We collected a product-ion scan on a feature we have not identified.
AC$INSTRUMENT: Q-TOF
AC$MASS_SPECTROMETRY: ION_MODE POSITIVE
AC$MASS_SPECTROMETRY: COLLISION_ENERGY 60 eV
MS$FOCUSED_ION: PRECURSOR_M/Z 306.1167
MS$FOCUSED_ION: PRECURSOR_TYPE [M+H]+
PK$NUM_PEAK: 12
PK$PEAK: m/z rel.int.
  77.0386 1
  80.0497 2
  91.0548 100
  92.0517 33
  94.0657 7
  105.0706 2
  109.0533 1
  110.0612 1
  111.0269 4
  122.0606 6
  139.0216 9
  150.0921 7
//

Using [M+H]+, the arithmetic 306.1167 - 1.0073 gives 305.1094 Da for M.
Formula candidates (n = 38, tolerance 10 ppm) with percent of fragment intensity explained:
C9H19N7OS2 +0.6 ppm, 100%
C11H14F3N5O2 -1.8 ppm, 100%
C16H19NO3S +2.8 ppm, 100%
Coverage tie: C16H19NO3S and C9H19N7OS2. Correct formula C16H19NO3S, mass error +2.8 ppm, RDBE 8.
Candidate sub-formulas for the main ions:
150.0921 C9H12NO+, loss of C7H8O2S
139.0216 C7H7OS+, loss of C9H13NO2
122.0606 C7H8NO+, loss of C9H12O2S
111.0269 C6H7S+, loss of C10H13NO3
94.0657 C6H8N+, loss of C10H12O3S
91.0548 C7H7+, loss of C9H13NO3S
Give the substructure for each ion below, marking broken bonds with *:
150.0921 *CCCn1cccc(C)c1=O
122.0606 *Cn1cccc(C)c1=O
91.0548 *c1ccc(C)cc1
Structure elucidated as Cc1ccc(S(=O)(=O)CCCn2cccc(C)c2=O)cc1; its formula is C16H19NO3S.
